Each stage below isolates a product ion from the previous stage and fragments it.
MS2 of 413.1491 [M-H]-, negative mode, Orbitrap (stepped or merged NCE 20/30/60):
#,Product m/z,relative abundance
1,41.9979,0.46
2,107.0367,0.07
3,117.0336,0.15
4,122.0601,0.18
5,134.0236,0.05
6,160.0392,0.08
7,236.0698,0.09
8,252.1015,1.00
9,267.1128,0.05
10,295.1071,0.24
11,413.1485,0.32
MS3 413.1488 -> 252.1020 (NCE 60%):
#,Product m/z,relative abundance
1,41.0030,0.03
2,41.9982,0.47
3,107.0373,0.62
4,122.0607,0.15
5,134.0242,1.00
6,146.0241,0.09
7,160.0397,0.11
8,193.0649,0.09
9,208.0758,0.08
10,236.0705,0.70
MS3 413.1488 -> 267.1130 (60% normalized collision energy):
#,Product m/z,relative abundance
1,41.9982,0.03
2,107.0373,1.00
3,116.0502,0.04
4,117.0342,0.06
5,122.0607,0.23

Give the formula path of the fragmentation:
C25H21N2O4- -(C9H7NO2)-> C16H14NO2-
C25H21N2O4- -(C9H6O2)-> C16H15N2O2-
Formula	C25H22N2O4
Smiles	c1ccc2cc(C(=O)NC(Cc3ccccc3)C(=O)Nc3cccc(OC)c3)oc2c1
Name	EiM08-08779
